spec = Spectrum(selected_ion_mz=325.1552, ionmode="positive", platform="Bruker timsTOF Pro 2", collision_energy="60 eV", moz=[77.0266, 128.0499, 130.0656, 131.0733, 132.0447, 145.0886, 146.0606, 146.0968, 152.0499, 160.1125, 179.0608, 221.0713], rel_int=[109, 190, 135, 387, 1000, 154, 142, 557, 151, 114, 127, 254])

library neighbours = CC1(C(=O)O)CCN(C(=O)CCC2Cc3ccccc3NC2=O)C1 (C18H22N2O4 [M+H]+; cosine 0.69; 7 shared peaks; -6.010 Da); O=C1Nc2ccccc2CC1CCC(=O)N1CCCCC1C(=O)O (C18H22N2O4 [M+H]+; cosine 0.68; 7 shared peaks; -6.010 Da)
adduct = [M+H]+
formula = C19H20N2O3
precursor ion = C19H21N2O3+
fragments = 221.0713 C14H9N2O+; 146.0968 C10H12N+; 132.0447 C8H6NO+
groups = ester, amide, methoxy, benzene ring, pyridine
smiles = COC(=O)c1ccc(C(=O)N2CC(C(C)C)c3ccccc32)cn1
name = methyl 5-[3-(propan-2-yl)-2,3-dihydro-1H-indole-1-carbonyl]pyridine-2-carboxylate
